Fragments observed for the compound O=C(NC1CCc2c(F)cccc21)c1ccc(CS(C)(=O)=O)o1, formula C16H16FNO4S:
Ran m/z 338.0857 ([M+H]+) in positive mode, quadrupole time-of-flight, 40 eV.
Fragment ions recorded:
135.0607;1.00 C9H8F+
124.0395;0.71 C6H6NO2+
115.0543;0.14 C9H7+
96.0443;0.12 C5H6NO+
79.0175;0.09 C5H3O+
133.0453;0.07 C9H6F+
81.0330;0.04 C5H5O+
109.0444;0.03 C7H6F+
CCS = 178.2
